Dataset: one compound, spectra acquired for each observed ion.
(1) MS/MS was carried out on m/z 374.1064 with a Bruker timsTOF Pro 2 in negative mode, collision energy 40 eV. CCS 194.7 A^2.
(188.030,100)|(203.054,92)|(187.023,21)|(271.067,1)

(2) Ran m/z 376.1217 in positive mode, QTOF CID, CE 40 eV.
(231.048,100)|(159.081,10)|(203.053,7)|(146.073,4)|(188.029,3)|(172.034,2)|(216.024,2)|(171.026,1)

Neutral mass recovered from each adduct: 375.1137 from 374.1064 as [M-H]-; 375.1144 from 376.1217 as [M+H]+.
- What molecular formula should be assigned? C19H21NO5S
- Product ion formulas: from the [M-H]- precursor, 203.054 C12H11OS-, 188.030 C11H8OS-, 187.023 C11H7OS-
- SMILES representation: O(C)c1ccc(-c2cc(C(=O)N3CC(C)OC(C(=O)O)C3)sc2C)cc1
